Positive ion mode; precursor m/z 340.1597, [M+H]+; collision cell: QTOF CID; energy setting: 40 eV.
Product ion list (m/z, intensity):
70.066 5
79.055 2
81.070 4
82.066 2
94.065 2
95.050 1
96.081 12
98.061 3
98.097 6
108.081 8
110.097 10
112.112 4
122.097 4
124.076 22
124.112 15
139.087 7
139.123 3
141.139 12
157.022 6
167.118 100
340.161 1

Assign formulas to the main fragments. 167.118 C9H15N2O+, 141.139 C8H17N2+, 139.087 C7H11N2O+, 124.112 C8H14N+, 124.076 C7H10NO+, 110.097 C7H12N+, 108.081 C7H10N+, 96.081 C6H10N+. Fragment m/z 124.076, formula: C7H10NO+. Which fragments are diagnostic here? 70.066 = pyrrolinium (proline/pyrrolidine immonium). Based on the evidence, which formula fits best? C17H23ClFN3O. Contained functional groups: tertiary amine, urea, benzene ring, pyrrolidine, aryl fluoride, aryl chloride. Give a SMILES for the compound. CN1CCC2(CCN(C(=O)NCCc3ccc(F)cc3Cl)C2)C1.
